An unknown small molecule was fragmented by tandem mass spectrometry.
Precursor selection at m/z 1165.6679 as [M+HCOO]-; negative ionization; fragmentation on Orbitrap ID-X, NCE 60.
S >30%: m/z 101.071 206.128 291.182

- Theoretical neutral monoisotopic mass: 1120.6698
- Write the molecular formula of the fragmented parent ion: C63H85N14O8-
- Neutral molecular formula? C62H84N14O6
- Substructure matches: amide, lactam, secondary amine, benzene ring, pyrrolidine
- Structure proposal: CNC(C)C(=O)NC1CCCCC2CCC(C(=O)NC(c3ccccc3)c3cn(CCCCc4ccc(CCCCn5cc(C(NC(=O)C6CCC7CCCCC(NC(=O)C(C)NC)C(=O)N76)c6ccccc6)nn5)cc4)nn3)N2C1=O
